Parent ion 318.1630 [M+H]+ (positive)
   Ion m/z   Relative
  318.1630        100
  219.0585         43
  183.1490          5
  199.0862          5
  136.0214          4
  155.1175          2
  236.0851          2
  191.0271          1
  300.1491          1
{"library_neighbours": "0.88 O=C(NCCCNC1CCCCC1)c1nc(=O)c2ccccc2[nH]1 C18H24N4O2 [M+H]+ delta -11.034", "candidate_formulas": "C17H23N3OS (-1.4 ppm), C11H22F3N3O4 (-1.6 ppm), C9H25ClFN7S (-2.4 ppm), C12H23F4N3S (+2.7 ppm), C12H26F2NO4P (-3.2 ppm); 14 CHNOPSFCl formulas within 5 ppm", "formula": "C17H23N3OS", "fragments": "219.0585 C11H11N2OS+, 183.1490 C10H19N2O+, 136.0214 C7H6NS+", "smiles": "C1CCC(NCCCNC(=O)c2nc3ccccc3s2)CC1", "instrument": "Orbitrap ID-X", "collision_energy": "NCE 20"}
